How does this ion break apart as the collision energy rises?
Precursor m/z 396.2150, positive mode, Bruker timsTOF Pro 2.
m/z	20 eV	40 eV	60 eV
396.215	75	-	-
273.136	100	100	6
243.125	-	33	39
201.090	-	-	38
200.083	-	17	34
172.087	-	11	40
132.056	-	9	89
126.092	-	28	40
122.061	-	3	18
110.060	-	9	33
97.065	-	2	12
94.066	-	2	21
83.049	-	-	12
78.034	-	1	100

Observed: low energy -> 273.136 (C14H17N4O2+) base peak; high energy -> 78.034 (C5H4N+) base peak.
{"adduct": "[M+H]+", "fragments": "273.136 C14H17N4O2+; 243.125 C13H15N4O+; 200.083 C11H10N3O+; 172.087 C10H10N3+; 132.056 C7H6N3+; 126.092 C7H12NO+; 110.060 C6H8NO+; 97.065 C6H9O+", "formula": "C20H25N7O2", "smiles": "COC1(c2nc(-c3ccccn3)no2)CCN(Cc2nnc(C)n2C2CC2)CC1"}
